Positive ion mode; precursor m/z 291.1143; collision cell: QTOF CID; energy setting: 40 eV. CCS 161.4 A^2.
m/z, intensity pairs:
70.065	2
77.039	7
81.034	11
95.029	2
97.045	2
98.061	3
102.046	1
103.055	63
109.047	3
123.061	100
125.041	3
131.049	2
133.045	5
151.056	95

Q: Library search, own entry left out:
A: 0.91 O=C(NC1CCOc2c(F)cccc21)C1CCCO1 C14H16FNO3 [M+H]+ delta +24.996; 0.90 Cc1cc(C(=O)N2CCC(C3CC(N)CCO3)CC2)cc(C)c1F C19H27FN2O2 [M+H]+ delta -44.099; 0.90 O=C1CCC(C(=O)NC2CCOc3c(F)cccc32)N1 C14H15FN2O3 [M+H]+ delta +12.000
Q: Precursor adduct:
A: [M+H]+
Q: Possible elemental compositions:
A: C16H19O3P (-0.5 ppm), C15H15FN2O3 (+1.2 ppm), C12H16F2N2O4 (-2.7 ppm), C10H19ClN6S (-3.5 ppm), C8H20F2N4OS2 (+8.1 ppm); 41 CHNOPSFCl formulas within 10 ppm
Q: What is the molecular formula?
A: C15H15FN2O3
Q: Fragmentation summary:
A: 151.056 C9H8FO+, 123.061 C8H8F+, 81.034 C5H5O+
Q: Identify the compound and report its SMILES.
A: O=C(NCc1ccoc1)NC1CCOc2ccc(F)cc21
Q: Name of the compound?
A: 1-(6-fluoro-3,4-dihydro-2H-1-benzopyran-4-yl)-3-[(furan-3-yl)methyl]urea
